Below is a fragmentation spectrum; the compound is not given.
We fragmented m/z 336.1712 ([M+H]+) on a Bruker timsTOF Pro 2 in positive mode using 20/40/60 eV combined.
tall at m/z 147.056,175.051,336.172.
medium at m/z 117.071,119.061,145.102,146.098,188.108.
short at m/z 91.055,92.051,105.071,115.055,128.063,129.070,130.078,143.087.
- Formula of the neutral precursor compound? C20H21N3O2
- Name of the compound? 1-methyl-5-(1-methyl-2,3,4,5-tetrahydro-1H-3-benzazepine-3-carbonyl)-2,3-dihydro-1H-1,3-benzodiazol-2-one
- Annotated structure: CC1CN(C(=O)c2ccc3c(c2)[nH]c(=O)n3C)CCc2ccccc21
